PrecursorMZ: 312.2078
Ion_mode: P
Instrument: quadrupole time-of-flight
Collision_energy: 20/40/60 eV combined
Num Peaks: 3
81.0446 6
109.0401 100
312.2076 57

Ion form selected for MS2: [M+H]+. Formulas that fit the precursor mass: C16H26FN3O2 (-1.2 ppm), C19H25N3O (+2.4 ppm), C15H31ClFNO2 (-7.1 ppm), C16H29N3OS (-8.4 ppm), C13H30ClN3O3 (+9.5 ppm); 15 CHNOPSFCl formulas within 10 ppm. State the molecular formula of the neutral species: C19H25N3O. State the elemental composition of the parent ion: C19H26N3O+. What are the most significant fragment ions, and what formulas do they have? 109.0401 C5H5N2O+, 81.0446 C4H5N2+. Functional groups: amide, benzene ring, piperidine, imidazole. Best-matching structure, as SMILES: n1(C)cnc(C(=O)N2CCCC(CCCc3ccccc3)C2)c1.
